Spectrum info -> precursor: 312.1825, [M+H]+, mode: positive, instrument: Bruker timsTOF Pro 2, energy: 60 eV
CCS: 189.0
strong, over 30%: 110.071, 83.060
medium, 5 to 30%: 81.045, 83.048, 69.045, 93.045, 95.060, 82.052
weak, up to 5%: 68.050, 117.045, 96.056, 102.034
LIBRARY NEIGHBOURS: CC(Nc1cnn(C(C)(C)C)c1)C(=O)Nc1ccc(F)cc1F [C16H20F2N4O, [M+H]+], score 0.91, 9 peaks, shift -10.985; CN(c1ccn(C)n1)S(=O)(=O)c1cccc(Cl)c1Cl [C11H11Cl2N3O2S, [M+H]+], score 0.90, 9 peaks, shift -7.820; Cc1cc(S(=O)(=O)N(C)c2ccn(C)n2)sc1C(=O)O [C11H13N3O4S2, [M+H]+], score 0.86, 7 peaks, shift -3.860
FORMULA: C17H21N5O
PRECURSOR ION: C17H22N5O+
NAME: 2-[(1-tert-butyl-1H-pyrazol-4-yl)amino]-N-(3-cyanophenyl)propanamide
SMILES: CC(Nc1cnn(C(C)(C)C)c1)C(=O)Nc1cccc(C#N)c1
